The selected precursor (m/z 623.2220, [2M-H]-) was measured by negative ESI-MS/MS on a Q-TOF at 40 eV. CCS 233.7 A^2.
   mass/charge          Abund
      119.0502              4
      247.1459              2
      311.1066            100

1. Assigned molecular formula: C14H20N2O4S
2. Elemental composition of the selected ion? C28H39N4O8S2-
3. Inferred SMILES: CC(c1cccc(O)c1)N(C)C(=O)CN1CCCS1(=O)=O
